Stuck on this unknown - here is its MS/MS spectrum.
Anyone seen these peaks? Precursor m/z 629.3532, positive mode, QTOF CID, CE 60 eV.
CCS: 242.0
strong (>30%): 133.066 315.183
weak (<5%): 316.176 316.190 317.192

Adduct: [2M+H]+
Neutral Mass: 314.1743
Formula: C17H22N4O2
Rdbe: 9
Smiles: CC(C)c1nnc(CNC(=O)C2OCCc3ccccc32)n1C
Name: N-{[4-methyl-5-(propan-2-yl)-4H-1,2,4-triazol-3-yl]methyl}-3,4-dihydro-1H-2-benzopyran-1-carboxamide
